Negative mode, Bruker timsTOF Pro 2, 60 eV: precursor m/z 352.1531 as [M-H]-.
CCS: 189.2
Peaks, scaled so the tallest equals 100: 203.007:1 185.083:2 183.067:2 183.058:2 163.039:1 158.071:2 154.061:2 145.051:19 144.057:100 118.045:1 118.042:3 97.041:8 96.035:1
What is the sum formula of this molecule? C17H19N7O2. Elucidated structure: Cn1c(N2CCC(Nc3ccc4nccnc4n3)C2)cc(=O)n(C)c1=O.
